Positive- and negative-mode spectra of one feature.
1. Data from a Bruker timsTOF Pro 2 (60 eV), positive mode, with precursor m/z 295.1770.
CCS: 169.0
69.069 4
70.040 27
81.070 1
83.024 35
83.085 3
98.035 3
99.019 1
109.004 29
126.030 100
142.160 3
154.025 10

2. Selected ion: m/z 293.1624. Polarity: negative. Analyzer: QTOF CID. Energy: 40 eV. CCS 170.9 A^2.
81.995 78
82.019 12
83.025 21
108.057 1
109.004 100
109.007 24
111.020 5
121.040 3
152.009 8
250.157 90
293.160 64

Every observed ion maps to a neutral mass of 294.1697 from 295.1770 as [M+H]+; 294.1697 from 293.1624 as [M-H]-.
Question: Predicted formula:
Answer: C14H22N4O3
Question: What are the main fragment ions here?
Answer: from the [M+H]+ precursor, 154.025 C5H4N3O3+, 126.030 C4H4N3O2+, 109.004 C4HN2O2+, 83.024 C3H3N2O+, 69.069 C5H9+
Question: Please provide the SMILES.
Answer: CC(C)CC1CCCCN1C(=O)c1[nH]c(=O)[nH]c(=O)c1N
